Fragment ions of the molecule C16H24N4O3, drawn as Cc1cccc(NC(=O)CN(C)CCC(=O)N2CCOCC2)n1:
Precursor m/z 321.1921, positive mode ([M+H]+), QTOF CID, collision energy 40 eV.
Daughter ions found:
192.1138:6;185.1293:9;149.0715:100;142.0871:51;135.0559:11;121.0767:43;114.0556:10;100.0763:4
Collision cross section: 177.0
